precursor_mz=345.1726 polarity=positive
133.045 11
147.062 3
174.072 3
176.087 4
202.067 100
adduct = [M+H]+
neutral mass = 344.1649
formula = C18H21FN4O2
fragments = 202.067 C12H9FNO+, 176.087 C11H11FN+
groups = amide, urea, benzene ring, piperidine, aryl fluoride
name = 4-[5-(4-fluorophenyl)-1-methyl-1H-pyrrole-2-amido]piperidine-1-carboxamide
smiles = C1CC(NC(=O)c2ccc(-c3ccc(F)cc3)n2C)CCN1C(N)=O
instrument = Bruker timsTOF Pro 2
collision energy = 40 eV
ccs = 184.4
